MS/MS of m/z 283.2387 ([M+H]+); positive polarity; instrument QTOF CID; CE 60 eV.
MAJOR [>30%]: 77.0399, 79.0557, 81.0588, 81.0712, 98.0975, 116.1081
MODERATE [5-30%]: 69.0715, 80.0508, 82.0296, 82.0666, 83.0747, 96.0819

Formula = C16H30N2O2
Smiles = CC1CCCC(CCNC(=O)N2CC(C)C(CO)C2)C1
